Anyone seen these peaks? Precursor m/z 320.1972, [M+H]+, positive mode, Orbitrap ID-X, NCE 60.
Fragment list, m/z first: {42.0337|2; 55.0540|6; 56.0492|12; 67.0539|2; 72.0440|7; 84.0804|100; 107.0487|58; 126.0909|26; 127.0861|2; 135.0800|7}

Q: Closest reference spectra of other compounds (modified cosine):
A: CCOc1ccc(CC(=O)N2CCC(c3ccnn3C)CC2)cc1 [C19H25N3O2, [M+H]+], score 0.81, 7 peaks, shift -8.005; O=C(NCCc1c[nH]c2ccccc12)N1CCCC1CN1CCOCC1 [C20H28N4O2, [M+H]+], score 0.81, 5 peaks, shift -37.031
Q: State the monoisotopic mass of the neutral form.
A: 319.1896
Q: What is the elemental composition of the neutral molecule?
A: C17H25N3O3
Q: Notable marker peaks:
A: 107.0487 = hydroxybenzyl; 84.0804 = tetrahydropyridinium (piperidine type)
Q: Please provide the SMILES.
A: CC(=O)N1CCC(NC(=O)NC(C)Cc2ccc(O)cc2)CC1
